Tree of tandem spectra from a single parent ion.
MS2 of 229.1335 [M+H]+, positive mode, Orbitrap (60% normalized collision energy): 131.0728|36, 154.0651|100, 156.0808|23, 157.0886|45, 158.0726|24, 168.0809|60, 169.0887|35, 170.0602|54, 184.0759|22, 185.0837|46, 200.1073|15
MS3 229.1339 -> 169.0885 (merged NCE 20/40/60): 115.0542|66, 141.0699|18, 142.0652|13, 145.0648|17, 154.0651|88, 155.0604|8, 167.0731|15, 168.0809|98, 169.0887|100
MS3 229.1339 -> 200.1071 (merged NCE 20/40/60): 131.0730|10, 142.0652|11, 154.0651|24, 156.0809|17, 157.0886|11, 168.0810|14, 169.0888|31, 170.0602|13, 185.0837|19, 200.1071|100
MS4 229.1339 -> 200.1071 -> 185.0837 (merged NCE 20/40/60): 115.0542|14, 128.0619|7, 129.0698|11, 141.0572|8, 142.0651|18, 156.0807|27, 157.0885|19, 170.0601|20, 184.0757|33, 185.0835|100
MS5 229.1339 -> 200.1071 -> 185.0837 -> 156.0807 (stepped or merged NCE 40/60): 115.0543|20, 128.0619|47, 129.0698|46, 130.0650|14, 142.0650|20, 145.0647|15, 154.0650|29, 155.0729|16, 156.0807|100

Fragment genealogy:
C14H17N2O+ -(C2H6NO)-> C12H11N+
C14H17N2O+ -(CH3N)-> C13H14NO+ -(CH3)-> C12H11NO+ -(CHO)-> C11H10N+
FORMULA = C14H16N2O
CLASS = Indoles
SMILES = COc1ccc2[nH]cc(C3=CCNCC3)c2c1
